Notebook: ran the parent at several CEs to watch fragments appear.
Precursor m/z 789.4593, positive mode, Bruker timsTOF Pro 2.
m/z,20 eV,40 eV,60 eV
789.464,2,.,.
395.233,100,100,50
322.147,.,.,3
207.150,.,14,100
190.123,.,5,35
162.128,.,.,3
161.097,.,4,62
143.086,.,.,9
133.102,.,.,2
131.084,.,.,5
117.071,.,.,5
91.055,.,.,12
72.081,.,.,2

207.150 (C12H19N2O+) becomes the base peak at high energy, while 395.233 (C24H31N2O3+) holds that role at low energy.
1. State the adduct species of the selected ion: [2M+H]+
2. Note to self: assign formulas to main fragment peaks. 395.233 C24H31N2O3+; 207.150 C12H19N2O+; 190.123 C12H16NO+; 161.097 C11H13O+; 91.055 C7H7+
3. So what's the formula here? C24H30N2O3
4. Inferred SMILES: CC(C)N(C)C(=O)c1ccc(CNC(=O)C2(c3ccccc3)CCOCC2)cc1
